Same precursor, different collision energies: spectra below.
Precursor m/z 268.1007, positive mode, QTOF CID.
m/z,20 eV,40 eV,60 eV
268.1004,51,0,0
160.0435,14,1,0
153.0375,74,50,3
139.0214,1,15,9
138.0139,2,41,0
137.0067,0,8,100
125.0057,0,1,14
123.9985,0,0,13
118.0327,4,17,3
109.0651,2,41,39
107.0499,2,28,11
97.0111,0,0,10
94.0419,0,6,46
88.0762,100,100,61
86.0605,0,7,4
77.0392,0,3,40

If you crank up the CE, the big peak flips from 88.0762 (C4H10NO+) to 137.0067 (C7H5OS+).
ADDUCT: [M+H]+
FRAGMENTS: 160.0435 C6H10NO2S+, 153.0375 C8H9OS+, 139.0214 C7H7OS+, 138.0139 C7H6OS+, 137.0067 C7H5OS+, 125.0057 C6H5OS+, 123.9985 C6H4OS+, 118.0327 C4H8NOS+
FORMULA: C13H17NO3S
SMILES: C1CN(C(=O)CSc2ccc(OC)cc2)CCO1
